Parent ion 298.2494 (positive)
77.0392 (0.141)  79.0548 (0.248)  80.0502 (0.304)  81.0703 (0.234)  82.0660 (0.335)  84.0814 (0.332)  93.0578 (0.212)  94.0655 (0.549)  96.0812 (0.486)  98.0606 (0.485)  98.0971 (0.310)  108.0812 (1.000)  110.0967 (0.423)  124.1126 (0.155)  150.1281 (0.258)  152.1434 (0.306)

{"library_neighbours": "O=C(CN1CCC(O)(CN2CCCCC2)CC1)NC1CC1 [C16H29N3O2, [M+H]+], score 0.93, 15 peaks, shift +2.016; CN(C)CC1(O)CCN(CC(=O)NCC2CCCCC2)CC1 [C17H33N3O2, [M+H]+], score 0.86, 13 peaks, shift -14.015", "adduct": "[M+H]+", "formula": "C16H31N3O2", "fragments": "110.0967 C7H12N+, 108.0812 C7H10N+, 98.0606 C5H8NO+, 96.0812 C6H10N+, 94.0655 C6H8N+", "smiles": "CC(C)NC(=O)CN1CCC(O)(CN2CCCCC2)CC1", "instrument": "Bruker timsTOF Pro 2", "collision_energy": "60 eV", "ccs": "175.7"}
